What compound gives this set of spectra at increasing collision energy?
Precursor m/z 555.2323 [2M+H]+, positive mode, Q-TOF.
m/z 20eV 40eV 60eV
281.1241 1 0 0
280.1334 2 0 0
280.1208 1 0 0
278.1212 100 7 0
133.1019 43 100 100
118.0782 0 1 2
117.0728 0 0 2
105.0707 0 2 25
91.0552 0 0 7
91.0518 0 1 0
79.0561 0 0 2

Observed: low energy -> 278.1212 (C15H20NO2S+) base peak; high energy -> 133.1019 (C10H13+) base peak.
1. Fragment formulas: 278.1212 C15H20NO2S+; 133.1019 C10H13+; 105.0707 C8H9+
2. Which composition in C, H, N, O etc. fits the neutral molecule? C15H19NO2S
3. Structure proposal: Cc1cc(CS(=O)Cc2ccc(C(C)C)cc2)no1
